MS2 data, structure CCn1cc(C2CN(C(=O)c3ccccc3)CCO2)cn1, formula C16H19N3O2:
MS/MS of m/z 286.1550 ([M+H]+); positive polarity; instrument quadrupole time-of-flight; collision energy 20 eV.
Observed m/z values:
97.077 17, 105.034 100, 149.060 34, 164.119 12, 190.087 22, 199.124 24, 215.119 13, 286.156 71
Collision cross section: 169.7
